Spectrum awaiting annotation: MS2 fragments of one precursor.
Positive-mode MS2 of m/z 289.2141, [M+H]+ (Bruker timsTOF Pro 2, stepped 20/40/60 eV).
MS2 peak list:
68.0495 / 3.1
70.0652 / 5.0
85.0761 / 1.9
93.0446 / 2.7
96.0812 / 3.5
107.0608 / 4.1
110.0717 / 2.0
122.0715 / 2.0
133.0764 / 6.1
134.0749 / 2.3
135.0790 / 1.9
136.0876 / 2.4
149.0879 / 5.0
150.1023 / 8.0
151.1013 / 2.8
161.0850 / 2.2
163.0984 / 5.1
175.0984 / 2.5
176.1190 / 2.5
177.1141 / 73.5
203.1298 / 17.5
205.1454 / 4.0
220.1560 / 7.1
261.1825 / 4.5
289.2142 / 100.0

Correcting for [M+H]+, the parent compound comes out at 289.2141 - 1.0073 = 288.2068 Da.
Neutral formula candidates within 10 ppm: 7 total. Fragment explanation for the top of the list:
C12H25FN6O -2.0 ppm, 15%
C15H24N6 +2.0 ppm, 88%
C14H29ClN4 -4.3 ppm, 9%
C14H28N2O4 +6.6 ppm, 15%
C12H28N6S -9.7 ppm, 12%
The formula C15H24N6 best accounts for the observed fragments, at +2.0 ppm and RDBE 7.
What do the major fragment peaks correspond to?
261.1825 C13H21N6+, loss of ethylene (C2H4)
220.1560 C11H18N5+, loss of C4H7N
203.1298 C11H15N4+, loss of C4H10N2
177.1141 C9H13N4+, loss of C6H12N2
163.0984 C8H11N4+, loss of C7H14N2
150.1023 C8H12N3+, loss of C7H13N3
133.0764 C8H9N2+, loss of C7H16N4
107.0608 C6H7N2+, loss of C9H18N4
70.0652 C4H8N+, loss of C11H17N5; pyrrolinium (proline/pyrrolidine immonium)
Fragment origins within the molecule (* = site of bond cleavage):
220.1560 *N1CCN(c2cc(NC3CC3)ncn2)CC1
203.1298 *CCN(CC*)c1cc(NC2CC2)ncn1
70.0652 *C1CCNC1
The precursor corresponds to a C15H24N6 species with structure c1nc(NC2CC2)cc(N2CCN(C3CCNC3)CC2)n1.
